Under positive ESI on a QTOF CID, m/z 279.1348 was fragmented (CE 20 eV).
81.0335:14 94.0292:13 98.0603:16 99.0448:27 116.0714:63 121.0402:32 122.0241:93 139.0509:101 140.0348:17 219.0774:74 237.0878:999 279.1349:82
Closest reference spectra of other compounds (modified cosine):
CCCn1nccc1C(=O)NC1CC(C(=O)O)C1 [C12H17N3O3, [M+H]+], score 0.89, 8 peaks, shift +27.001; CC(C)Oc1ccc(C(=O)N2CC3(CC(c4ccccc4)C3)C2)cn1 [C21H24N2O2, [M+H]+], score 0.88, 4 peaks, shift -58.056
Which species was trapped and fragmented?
[M+H]+
Give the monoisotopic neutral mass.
278.1267
Determine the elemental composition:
C14H18N2O4
Proposed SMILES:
CC(C)Oc1cccnc1C(=O)NC1CC(C(=O)O)C1
